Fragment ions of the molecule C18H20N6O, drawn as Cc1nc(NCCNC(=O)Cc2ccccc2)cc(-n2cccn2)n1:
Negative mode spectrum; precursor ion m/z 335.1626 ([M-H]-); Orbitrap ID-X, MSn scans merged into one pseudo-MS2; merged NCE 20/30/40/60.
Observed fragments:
65.014 [2] C3HN2-, 67.030 [7] C3H3N2-, 105.033 [6] C5H3N3-, 132.057 [3] C7H6N3-, 161.083 [24] C8H9N4-, 174.078 [7] C8H8N5-, 190.110 [7] C9H12N5-, 217.120 [100] C10H13N6-, 335.161 [5] C18H19N6O-
